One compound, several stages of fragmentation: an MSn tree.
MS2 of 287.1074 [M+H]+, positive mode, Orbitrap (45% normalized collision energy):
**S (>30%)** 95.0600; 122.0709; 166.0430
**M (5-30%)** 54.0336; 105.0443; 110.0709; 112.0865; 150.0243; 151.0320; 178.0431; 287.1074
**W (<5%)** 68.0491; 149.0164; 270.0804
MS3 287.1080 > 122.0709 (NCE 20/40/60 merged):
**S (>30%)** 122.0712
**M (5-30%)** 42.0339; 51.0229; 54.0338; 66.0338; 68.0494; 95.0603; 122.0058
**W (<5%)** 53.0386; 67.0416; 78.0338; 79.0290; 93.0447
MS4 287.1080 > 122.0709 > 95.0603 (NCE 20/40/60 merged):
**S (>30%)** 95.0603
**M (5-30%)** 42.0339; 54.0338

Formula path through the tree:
C13H15N6S+ -(C7H7N3S)-> C6H8N3+ -(CHN)-> C5H7N2+
formula: C13H14N6S
name: 1-methyl-5-{5-methylthieno[2,3-d]pyrimidin-4-yl}-1H,4H,5H,6H-pyrrolo[3,4-c]pyrazol-3-amine
smiles: Cc1csc2ncnc(N3Cc4c(N)nn(C)c4C3)c12
